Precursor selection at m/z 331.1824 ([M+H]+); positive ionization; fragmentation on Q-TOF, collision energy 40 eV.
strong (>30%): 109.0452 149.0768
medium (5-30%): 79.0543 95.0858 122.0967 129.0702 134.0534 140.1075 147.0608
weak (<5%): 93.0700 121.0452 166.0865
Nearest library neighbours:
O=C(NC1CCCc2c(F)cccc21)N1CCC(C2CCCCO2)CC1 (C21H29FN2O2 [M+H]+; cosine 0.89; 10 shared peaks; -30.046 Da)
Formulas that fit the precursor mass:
C19H23FN2O2 (+2.3 ppm), C14H26N4O3S (+7.8 ppm), C10H27ClN6O4 (-9.4 ppm); 40 CHNOPSFCl formulas within 10 ppm
Determine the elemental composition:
C19H23FN2O2
What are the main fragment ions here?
149.0768 C10H10F+, 140.1075 C8H14NO+, 109.0452 C7H6F+
Any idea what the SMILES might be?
O=C(NC(c1ccc(F)cc1)C1CC1)N1CC2C3CCC(O3)C2C1
Common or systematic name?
N-[cyclopropyl(4-fluorophenyl)methyl]-10-oxa-4-azatricyclo[5.2.1.0,2,6]decane-4-carboxamide
